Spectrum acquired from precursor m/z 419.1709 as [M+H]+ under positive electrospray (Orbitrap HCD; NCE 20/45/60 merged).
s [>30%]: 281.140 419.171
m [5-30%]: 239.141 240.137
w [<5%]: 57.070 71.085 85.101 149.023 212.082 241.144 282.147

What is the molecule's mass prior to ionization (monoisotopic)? 418.1641. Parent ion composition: C23H23N4O4+. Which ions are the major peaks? 281.140 C16H17N4O+; 212.082 C12H10N3O+. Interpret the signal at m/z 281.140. C16H17N4O+. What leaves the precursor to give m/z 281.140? C7H6O3. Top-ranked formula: C23H22N4O4. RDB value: 15. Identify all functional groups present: amide; aniline nitrogen; benzene ring; pyrrolidine. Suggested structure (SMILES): O=C(COc1ccc2c(c1)OCO2)Nc1ccc(-c2ccc(N3CCCC3)nn2)cc1.
